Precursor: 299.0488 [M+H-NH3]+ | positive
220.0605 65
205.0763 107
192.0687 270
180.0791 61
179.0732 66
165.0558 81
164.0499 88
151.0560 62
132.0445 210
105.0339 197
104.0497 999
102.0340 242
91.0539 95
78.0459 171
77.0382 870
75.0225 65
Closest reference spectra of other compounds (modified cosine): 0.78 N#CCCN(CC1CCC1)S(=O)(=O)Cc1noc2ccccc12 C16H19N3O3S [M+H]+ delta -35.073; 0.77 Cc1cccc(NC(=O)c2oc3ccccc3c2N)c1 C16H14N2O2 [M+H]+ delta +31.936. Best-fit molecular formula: C15H13N3O3S. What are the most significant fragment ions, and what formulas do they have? 132.0445 C8H6NO+, 105.0339 C7H5O+, 104.0497 C7H6N+, 102.0340 C7H4N+, 77.0382 C6H5+. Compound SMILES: c1(S(=O)(=O)N(C)c2ccccc2C(N)=O)ccccc1C#N. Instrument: Bruker timsTOF Pro 2. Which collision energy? 60 eV. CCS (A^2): 159.8.
